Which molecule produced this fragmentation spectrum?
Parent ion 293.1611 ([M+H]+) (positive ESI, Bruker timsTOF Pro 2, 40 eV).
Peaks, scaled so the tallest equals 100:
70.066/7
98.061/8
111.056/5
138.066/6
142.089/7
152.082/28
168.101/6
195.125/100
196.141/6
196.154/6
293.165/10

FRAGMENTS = 195.125 C9H15N4O+, 152.082 C7H10N3O+, 98.061 C5H8NO+
FORMULA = C14H20N4O3
RDBE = 7
GROUPS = amide; methoxy; aniline nitrogen; piperazine; pyrimidine
SMILES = c1(N2CCN(C(=O)C3CCCO3)CC2)cc(OC)ncn1
